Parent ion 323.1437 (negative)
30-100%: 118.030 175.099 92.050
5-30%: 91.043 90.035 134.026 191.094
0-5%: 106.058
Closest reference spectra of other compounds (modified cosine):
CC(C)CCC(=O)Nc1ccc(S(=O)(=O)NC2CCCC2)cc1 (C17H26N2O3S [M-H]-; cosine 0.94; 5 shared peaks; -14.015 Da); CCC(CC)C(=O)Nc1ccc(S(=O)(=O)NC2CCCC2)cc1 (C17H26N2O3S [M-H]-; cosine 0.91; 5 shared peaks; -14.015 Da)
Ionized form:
[M-H]-
What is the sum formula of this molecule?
C16H24N2O3S
2D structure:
CC(C)CC(=O)Nc1ccc(S(=O)(=O)NC2CCCC2)cc1
MS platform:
Bruker timsTOF Pro 2
Which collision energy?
60 eV
CCS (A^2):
195.5
